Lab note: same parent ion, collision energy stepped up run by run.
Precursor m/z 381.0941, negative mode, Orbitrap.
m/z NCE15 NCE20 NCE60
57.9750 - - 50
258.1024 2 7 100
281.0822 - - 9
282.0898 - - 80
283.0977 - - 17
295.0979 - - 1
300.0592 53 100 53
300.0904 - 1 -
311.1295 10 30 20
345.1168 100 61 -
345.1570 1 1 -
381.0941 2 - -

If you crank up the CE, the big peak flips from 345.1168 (C20H17N4S-) to 258.1024 (C17H12N3-).
{"adduct": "[M+Cl]-", "fragments": "345.1168 C20H17N4S-; 258.1024 C17H12N3-; 57.9750 CNS-", "formula": "C20H18N4S", "name": "N-[4-(9H-beta-carbolin-1-yl)phenyl]-N'-ethylthiourea", "smiles": "CCNC(=S)Nc1ccc(-c2nccc3c2[nH]c2ccccc23)cc1"}
